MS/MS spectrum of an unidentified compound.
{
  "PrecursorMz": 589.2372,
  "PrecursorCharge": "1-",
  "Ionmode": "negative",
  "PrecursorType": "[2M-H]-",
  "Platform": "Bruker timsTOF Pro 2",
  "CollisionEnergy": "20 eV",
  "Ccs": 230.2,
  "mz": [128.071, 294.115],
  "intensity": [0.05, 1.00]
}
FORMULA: C15H18FNO4
SMILES: COc1ccc(CC(=O)N2CCCCC2C(=O)O)cc1F
